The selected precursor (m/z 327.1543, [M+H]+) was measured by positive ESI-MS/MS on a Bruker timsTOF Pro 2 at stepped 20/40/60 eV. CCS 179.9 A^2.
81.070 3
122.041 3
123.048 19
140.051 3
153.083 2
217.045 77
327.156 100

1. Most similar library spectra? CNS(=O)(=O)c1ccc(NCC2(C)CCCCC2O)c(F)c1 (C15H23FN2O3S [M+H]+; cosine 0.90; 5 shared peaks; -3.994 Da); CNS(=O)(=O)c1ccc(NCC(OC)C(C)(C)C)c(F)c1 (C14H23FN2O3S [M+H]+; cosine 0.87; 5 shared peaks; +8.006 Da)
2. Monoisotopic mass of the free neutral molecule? 326.1464
3. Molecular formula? C16H23FN2O2S
4. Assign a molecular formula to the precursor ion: C16H24FN2O2S+
5. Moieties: aniline nitrogen; sulfonamide; benzene ring; piperidine; aryl fluoride
6. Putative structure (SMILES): CNS(=O)(=O)c1ccc(N2CCC3CCCCC3C2)c(F)c1
